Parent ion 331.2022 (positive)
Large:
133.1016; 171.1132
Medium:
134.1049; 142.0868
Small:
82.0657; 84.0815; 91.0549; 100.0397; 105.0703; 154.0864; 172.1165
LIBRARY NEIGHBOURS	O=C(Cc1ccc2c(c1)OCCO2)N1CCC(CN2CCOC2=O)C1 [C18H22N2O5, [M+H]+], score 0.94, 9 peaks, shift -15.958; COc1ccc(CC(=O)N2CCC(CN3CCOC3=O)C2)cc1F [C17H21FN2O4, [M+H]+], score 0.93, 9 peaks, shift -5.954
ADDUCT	[M+H]+
NEUTRAL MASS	330.1943
CANDIDATE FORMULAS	C12H26N8OS (-0.3 ppm), C11H28ClFN6O2 (+0.9 ppm), C10H28FN6O3P (+1.4 ppm), C19H26N2O3 (+1.8 ppm), C17H23FN6 (-5.8 ppm); 26 CHNOPSFCl formulas within 10 ppm
FORMULA	C19H26N2O3
RDBE	8
SMILES	Cc1cc(C)c(CC(=O)N2CCC(CN3CCOC3=O)C2)c(C)c1
INSTRUMENT	Bruker timsTOF Pro 2
COLLISION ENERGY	40 eV
CCS	178.8
